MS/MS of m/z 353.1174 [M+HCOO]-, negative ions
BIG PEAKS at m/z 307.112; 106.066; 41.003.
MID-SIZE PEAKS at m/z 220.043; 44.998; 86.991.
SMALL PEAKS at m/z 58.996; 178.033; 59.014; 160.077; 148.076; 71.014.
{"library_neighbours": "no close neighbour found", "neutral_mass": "308.1195", "formula": "C15H20N2O3S", "smiles": "Cc1ccc(NC(=O)CSCC(=O)N2CCOCC2)cc1", "instrument": "Orbitrap ID-X, MSn scans merged into one pseudo-MS2", "collision_energy": "NCE 15/20/40/60 merged"}
